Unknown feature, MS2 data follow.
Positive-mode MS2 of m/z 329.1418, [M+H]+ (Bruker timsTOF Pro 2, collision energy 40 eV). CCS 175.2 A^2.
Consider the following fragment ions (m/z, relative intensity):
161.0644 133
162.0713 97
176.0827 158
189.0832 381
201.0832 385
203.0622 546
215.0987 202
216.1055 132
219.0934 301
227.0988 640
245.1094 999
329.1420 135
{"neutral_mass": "328.1336", "precursor_ion": "C17H18FN4O2+", "formula": "C17H17FN4O2", "rdbe": "11", "groups": "alcohol, benzene ring, pyridine, pyrrolidine, aryl fluoride", "smiles": "Cc1cc(N2CC(O)CC2c2nnc(C)o2)c2cc(F)ccc2n1", "name": "(3R,5R)-1-(6-fluoro-2-methylquinolin-4-yl)-5-(5-methyl-1,3,4-oxadiazol-2-yl)pyrrolidin-3-ol"}
